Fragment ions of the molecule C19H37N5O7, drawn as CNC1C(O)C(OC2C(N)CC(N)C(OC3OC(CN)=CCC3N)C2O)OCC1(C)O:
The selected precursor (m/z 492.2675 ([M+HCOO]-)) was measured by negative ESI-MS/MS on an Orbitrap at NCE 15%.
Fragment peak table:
        Mass     Relative          ion
     44.9976           35        CHO2-
    287.1719            2  C12H23N4O4-
    446.2620          100  C19H36N5O7-
    492.2681            7
